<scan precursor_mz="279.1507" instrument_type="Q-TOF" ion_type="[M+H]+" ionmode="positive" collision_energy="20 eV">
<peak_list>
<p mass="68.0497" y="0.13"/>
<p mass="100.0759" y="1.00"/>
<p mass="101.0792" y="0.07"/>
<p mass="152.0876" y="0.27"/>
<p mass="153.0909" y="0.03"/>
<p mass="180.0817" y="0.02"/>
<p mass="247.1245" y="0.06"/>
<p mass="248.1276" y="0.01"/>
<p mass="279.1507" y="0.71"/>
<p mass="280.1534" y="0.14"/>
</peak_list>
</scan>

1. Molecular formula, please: C15H19FN2O2
2. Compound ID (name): 6-fluoro-2-[(2R,4S)-4-methoxypyrrolidine-2-carbonyl]-1,2,3,4-tetrahydroisoquinoline
3. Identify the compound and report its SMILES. COC1CNC(C(=O)N2CCc3cc(F)ccc3C2)C1
